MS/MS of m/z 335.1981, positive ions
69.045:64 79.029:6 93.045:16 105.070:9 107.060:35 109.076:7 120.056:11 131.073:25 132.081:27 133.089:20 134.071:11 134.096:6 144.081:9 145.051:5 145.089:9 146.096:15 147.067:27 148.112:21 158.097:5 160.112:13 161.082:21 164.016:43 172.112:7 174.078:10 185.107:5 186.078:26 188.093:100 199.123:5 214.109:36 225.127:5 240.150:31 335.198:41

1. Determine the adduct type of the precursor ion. [M+H]+
2. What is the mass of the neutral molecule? 334.1906
3. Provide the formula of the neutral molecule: C19H22N6
4. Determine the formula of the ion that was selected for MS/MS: C19H23N6+
5. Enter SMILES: Cc1ccc(C)c(N2CCN(c3cc(-n4ccnc4)ncn3)CC2)c1
6. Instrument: Orbitrap ID-X
7. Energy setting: NCE 60%
